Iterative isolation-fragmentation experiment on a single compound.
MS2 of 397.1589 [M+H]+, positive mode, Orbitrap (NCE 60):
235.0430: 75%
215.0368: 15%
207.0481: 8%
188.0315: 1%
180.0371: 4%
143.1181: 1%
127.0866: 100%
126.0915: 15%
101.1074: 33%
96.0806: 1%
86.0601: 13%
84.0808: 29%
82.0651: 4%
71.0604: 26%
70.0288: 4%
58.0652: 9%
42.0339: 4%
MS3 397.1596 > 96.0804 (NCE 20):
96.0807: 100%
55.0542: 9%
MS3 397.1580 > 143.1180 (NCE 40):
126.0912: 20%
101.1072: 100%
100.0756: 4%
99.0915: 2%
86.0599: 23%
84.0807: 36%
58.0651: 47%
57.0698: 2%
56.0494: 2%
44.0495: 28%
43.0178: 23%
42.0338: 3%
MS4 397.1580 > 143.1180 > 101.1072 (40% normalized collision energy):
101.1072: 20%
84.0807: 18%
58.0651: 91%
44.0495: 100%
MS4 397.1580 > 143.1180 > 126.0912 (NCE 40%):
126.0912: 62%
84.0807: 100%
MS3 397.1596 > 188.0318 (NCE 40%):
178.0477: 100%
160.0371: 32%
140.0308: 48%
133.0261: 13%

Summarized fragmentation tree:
C17H20F3N6O2+ -(C11H10F3N5O2)-> C6H10N+
C17H20F3N6O2+ -(C10H5F3N4O)-> C7H15N2O+ -(C2H2O)-> C5H13N2+
C17H20F3N6O2+ -(C10H5F3N4O)-> C7H15N2O+ -(H3N)-> C7H12NO+
Q: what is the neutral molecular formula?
C17H19F3N6O2
In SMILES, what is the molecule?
CC(=O)N1CCN(C(=O)Nc2ccn(-c3ncccc3C(F)(F)F)n2)C(C)C1
Which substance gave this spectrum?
4-acetyl-2-methyl-N-{1-[3-(trifluoromethyl)pyridin-2-yl]-1H-pyrazol-3-yl}piperazine-1-carboxamide
